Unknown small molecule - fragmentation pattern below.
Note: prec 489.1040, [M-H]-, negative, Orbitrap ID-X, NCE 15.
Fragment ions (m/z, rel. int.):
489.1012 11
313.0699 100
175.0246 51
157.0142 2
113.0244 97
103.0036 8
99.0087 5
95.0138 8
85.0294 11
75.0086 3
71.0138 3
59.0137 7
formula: C23H22O12
smiles: O=c1cc(-c2ccc(OC)cc2)oc2cc(OC3OC(C(=O)O)C(O)C(O)C3O)c(OC)c(O)c12
name: Comanthoside B
reported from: Comanthosphace japonica
